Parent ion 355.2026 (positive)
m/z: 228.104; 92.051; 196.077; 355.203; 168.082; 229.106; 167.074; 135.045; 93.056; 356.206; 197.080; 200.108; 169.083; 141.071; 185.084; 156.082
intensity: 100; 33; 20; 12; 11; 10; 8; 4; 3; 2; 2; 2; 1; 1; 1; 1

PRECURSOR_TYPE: [M+H]+
Neutral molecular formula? C21H26N2O3
What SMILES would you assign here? c1(OCc2ccncc2)ccc(CN2CC(C3CCOC3)C2)cc1OC
Which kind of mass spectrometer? Bruker timsTOF Pro 2
Which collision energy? stepped 20/40/60 eV
Collision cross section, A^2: 185.4
